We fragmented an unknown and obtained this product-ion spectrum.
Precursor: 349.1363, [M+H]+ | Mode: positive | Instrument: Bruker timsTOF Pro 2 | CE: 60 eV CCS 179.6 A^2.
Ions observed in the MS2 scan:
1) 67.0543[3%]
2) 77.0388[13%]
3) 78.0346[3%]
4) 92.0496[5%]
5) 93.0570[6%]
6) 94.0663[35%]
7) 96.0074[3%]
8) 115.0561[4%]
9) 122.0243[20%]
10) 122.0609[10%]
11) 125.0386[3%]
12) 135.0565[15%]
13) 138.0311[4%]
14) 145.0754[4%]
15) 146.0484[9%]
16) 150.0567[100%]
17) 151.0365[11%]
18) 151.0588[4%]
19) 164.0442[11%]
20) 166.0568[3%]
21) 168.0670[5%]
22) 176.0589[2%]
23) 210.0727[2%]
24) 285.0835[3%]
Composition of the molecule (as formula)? C18H18F2N2O3. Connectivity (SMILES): O=C(c1coc(C2CCC2)n1)N1CC(O)CC1c1cc(F)ccc1F.
